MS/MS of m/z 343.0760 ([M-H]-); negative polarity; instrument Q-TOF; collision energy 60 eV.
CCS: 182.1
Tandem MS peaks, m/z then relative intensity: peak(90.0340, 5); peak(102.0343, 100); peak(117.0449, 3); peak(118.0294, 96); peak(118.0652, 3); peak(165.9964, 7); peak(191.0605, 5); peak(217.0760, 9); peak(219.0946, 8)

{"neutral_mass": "344.0831", "formula": "C17H16N2O4S", "rdbe": "11", "smiles": "N#Cc1ccc(S(=O)(=O)Nc2ccc(CCCC(=O)O)cc2)cc1"}
